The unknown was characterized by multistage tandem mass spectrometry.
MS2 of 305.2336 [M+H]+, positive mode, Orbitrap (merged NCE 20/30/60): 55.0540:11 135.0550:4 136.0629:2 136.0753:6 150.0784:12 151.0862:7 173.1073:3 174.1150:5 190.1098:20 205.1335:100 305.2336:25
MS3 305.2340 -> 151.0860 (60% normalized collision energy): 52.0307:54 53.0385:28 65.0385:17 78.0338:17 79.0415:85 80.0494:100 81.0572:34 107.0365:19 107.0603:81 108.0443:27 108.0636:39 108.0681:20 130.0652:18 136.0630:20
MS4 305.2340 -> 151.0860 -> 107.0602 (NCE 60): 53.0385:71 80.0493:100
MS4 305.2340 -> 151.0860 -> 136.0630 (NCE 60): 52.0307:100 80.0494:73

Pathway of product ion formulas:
C17H29N4O+ -(C9H18N2)-> C8H11N2O+ -(C2H4O)-> C6H7N2+
C17H29N4O+ -(C9H18N2)-> C8H11N2O+ -(CH3)-> C7H8N2O+
1. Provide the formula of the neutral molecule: C17H28N4O
2. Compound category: Organoheterocyclic compounds > Piperidines > Phenylpiperidines
3. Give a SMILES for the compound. COc1cc(N2CCC(N3CCN(C)CC3)CC2)ccc1N
